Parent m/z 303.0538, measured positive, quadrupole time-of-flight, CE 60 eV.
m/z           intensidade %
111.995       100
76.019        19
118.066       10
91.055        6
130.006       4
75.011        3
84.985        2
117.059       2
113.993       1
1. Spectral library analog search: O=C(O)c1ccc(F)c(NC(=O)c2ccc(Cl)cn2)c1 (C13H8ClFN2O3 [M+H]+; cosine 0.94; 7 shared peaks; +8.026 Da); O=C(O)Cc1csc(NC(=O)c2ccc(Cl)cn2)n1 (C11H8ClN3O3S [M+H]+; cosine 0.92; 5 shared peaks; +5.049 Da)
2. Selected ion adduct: [M+H]+
3. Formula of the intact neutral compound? C15H11ClN2O3
4. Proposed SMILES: O=C(O)C1CN(C(=O)c2ccc(Cl)cn2)c2ccccc21
5. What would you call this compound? 1-(5-chloropyridine-2-carbonyl)-2,3-dihydro-1H-indole-3-carboxylic acid
